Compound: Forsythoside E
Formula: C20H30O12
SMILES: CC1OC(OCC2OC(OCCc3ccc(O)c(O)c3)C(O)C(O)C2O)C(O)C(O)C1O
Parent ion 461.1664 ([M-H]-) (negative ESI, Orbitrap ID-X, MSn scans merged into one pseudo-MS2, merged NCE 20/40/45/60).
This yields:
> mass 55.0189, y 0.07, assignment C3H3O-
> mass 59.0136, y 0.09, assignment C2H3O2-
> mass 71.0136, y 0.05, assignment C3H3O2-
> mass 73.0293, y 0.11, assignment C3H5O2-
> mass 85.0293, y 0.04, assignment C4H5O2-
> mass 87.0086, y 0.05, assignment C3H3O3-
> mass 87.0450, y 0.03, assignment C4H7O2-
> mass 89.0397, y 0.04, assignment C7H5-
> mass 101.0240, y 0.05, assignment C4H5O3-
> mass 115.0398, y 0.05, assignment C5H7O3-
> mass 131.0346, y 0.04, assignment C5H7O4-
> mass 134.0373, y 0.20, assignment C8H6O2-
> mass 135.0451, y 1.00, assignment C8H7O2-
> mass 143.0344, y 0.05, assignment C6H7O4-
> mass 205.0707, y 0.05, assignment C8H13O6-
> mass 461.1668, y 0.10, assignment C20H29O12-
